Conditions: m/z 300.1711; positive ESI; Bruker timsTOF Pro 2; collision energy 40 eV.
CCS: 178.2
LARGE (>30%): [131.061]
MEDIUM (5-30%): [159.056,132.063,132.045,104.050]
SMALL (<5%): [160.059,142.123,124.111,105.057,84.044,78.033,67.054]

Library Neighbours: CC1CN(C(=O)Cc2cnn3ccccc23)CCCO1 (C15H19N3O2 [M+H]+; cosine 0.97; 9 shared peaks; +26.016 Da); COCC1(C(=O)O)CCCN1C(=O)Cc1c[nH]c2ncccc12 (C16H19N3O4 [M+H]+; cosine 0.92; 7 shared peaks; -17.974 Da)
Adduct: [M+H]+
Candidate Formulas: C17H21N3O2 (+1.5 ppm), C12H21F4N3O (+5.8 ppm), C15H20F3N3 (+9.7 ppm); 23 CHNOPSFCl formulas within 10 ppm
Formula: C17H21N3O2
Precursor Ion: C17H22N3O2+
Fragments: 159.056 C9H7N2O+, 131.061 C8H7N2+, 104.050 C7H6N+
Smiles: CC1CN(C(=O)Cc2cnn3ccccc23)CC(C2CC2)O1
